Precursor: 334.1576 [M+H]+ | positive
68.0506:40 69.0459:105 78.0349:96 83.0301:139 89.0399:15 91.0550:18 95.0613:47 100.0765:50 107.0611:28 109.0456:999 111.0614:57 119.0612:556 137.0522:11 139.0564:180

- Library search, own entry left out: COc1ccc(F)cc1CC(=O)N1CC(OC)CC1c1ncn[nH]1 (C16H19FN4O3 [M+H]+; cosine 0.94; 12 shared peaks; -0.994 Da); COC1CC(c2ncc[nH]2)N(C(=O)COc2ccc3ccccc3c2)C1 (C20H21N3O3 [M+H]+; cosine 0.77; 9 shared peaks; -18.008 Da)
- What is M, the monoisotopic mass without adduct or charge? 333.1489
- Which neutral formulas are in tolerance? C14H21F2N3O4 (+0.9 ppm), C17H20F5N (-3.8 ppm), C17H20FN3O3 (+4.4 ppm), C14H24ClF4NO (+6.2 ppm), C12H23N5O4S (+9.8 ppm); 48 CHNOPSFCl formulas within 10 ppm
- Molecular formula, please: C17H20FN3O3
- Diagnostic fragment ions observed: 109.0456 = fluorobenzyl
- Which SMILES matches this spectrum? COc1ccc(F)cc1CC(=O)N1CC(OC)CC1c1ncc[nH]1
- MS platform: Bruker timsTOF Pro 2
- Energy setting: 60 eV
- CCS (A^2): 175.0
